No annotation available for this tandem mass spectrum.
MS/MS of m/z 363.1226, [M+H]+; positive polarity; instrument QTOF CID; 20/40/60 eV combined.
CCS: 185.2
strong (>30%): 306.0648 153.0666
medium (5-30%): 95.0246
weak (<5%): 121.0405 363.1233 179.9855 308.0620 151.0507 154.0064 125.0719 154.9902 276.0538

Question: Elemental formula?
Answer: C17H19ClN4O3
Question: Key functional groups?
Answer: amide; methoxy; benzene ring; pyrazole; aryl chloride
Question: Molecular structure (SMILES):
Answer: COCCn1cc(C(=O)Nc2ccc(Cl)c(C(=O)NC3CC3)c2)cn1
Question: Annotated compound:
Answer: N-[4-chloro-3-(cyclopropylcarbamoyl)phenyl]-1-(2-methoxyethyl)-1H-pyrazole-4-carboxamide
